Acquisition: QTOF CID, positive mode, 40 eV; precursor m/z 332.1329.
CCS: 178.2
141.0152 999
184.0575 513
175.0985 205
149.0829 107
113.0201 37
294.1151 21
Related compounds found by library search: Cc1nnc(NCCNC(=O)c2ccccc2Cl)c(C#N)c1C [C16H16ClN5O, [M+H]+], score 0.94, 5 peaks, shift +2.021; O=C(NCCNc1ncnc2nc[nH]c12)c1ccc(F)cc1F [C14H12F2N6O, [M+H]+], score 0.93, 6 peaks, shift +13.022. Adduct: [M+H]+. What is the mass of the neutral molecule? 331.1245. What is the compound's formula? C16H15F2N5O. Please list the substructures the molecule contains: amide, nitrile, benzene ring, aryl fluoride. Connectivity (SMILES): Cc1nnc(NCCNC(=O)c2ccc(F)cc2F)c(C#N)c1C.
